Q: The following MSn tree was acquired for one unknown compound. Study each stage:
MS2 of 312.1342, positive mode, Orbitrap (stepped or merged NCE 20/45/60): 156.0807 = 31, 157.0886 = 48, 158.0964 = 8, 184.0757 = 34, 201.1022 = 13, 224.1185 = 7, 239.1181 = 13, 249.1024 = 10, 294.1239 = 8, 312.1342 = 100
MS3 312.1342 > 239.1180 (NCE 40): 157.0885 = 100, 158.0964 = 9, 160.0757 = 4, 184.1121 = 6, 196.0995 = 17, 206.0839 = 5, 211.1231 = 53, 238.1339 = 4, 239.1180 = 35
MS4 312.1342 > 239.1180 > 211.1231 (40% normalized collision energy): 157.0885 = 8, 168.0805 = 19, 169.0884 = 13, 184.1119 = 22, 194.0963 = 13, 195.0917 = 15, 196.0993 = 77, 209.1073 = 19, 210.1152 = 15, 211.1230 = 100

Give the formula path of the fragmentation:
C17H18N3O3+ -(C2H3NO2)-> C15H15N2O+ -(CO)-> C14H15N2+
Which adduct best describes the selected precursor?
[M+H]+
What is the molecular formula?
C17H17N3O3
Deduced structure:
Cc1ccc2nc(C)cc(C(=O)NC3CCC(=O)NC3=O)c2c1
